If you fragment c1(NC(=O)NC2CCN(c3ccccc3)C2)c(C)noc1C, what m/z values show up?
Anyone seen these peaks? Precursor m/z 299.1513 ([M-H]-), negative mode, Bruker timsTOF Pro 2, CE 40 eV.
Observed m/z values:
over 30%:
106.0674
5 to 30%:
269.1077 243.1041 215.1197 113.0356 111.0567 84.0454 70.0293
CCS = 180.2
